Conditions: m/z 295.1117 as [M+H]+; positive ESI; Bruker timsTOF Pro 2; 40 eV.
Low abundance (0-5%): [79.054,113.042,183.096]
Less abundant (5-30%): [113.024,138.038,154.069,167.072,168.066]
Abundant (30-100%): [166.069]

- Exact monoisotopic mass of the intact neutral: 294.1038
- Molecular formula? C14H18N2O3S
- Main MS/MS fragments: 166.069 C9H12NS+, 154.069 C8H12NS+, 138.038 C7H8NS+, 113.024 C5H5O3+
- Can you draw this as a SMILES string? N(CCc1nc2c(s1)CCCC2)C(=O)C1CC1C(=O)O
- What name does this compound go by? 2-{[2-(4,5,6,7-tetrahydro-1,3-benzothiazol-2-yl)ethyl]carbamoyl}cyclopropane-1-carboxylic acid
